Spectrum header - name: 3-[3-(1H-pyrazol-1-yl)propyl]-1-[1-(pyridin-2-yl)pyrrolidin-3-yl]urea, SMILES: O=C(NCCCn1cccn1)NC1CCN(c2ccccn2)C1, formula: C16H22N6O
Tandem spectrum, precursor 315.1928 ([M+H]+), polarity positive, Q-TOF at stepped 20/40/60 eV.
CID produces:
+++ [>30%]: 109.077 [C6H9N2+]	147.092 [C9H11N2+]	164.119 [C9H14N3+]	190.098 [C10H12N3O+]
++ [5-30%]: 78.035 [C5H4N+]	81.046 [C4H5N2+]	119.061 [C7H7N2+]	126.103 [C6H12N3+]	132.069 [C8H8N2+]	145.077 [C9H9N2+]	152.083 [C7H10N3O+]	315.193 [C16H23N6O+]
+ [<5%]: 107.061 [C6H7N2+]	118.066 [C8H8N+]	131.061 [C8H7N2+]
CCS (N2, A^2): 168.6
